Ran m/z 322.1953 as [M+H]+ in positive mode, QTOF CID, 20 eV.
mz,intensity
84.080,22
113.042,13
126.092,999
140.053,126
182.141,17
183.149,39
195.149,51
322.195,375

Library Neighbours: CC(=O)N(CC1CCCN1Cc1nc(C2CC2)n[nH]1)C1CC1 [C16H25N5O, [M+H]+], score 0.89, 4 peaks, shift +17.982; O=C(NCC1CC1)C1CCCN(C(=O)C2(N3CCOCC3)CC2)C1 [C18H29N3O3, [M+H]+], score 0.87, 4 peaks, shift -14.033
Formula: C17H27N3OS
Fragments: 195.149 C11H19N2O+, 183.149 C10H19N2O+, 140.053 C7H10NS+, 126.092 C7H12NO+
Smiles: CC(=O)N(CC1CCCN1Cc1ncc(C(C)C)s1)C1CC1
Name: N-cyclopropyl-N-[(1-{[5-(propan-2-yl)-1,3-thiazol-2-yl]methyl}pyrrolidin-2-yl)methyl]acetamide
